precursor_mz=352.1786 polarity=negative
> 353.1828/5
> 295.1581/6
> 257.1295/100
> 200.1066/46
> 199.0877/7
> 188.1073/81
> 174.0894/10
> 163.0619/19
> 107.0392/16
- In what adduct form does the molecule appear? [M-H]-
- Possible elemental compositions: C19H23N5O2 (+2.0 ppm), C17H28N3O3P (-2.7 ppm), C12H28N5O5P (+8.7 ppm); 34 CHNOPSFCl formulas within 10 ppm
- Formula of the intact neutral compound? C19H23N5O2
- Annotated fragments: 257.1295 C15H17N2O2-; 200.1066 C13H14NO-; 188.1073 C12H14NO-
- How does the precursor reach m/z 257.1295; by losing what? C4H5N3
- Enter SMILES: CNC(=O)C1Cn2c(C)nnc2CN1C(=O)c1ccc2c(c1)CCCC2
- Instrument: Bruker timsTOF Pro 2
- Which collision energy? stepped 20/40/60 eV
- CCS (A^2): 195.1
